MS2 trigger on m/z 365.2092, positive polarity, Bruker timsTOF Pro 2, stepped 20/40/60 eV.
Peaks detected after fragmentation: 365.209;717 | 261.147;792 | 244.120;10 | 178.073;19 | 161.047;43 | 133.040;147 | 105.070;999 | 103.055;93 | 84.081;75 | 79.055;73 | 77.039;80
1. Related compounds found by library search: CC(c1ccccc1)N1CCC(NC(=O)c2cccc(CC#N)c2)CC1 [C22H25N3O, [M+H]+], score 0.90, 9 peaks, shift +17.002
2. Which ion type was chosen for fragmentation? [M+H]+
3. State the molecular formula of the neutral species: C20H24N6O
4. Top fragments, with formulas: 261.147 C12H17N6O+; 161.047 C7H5N4O+; 105.070 C8H9+; 103.055 C8H7+; 84.081 C5H10N+; 79.055 C6H7+; 77.039 C6H5+
5. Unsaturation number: 12
6. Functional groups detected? amide; tertiary amine; benzene ring; pyridine; piperidine
7. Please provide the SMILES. CC(c1ccccc1)N1CCC(NC(=O)c2cnc3c(c2)nnn3C)CC1
